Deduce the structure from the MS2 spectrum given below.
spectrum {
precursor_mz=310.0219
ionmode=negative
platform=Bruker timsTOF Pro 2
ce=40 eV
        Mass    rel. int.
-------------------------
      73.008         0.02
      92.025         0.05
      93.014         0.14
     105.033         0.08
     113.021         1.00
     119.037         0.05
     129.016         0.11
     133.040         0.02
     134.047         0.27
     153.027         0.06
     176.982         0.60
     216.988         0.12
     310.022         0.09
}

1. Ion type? [M-H]-
2. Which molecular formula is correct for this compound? C11H7F2N5O2S
3. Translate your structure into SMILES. O=S(=O)(Nc1nc2ncccn2n1)c1cc(F)cc(F)c1
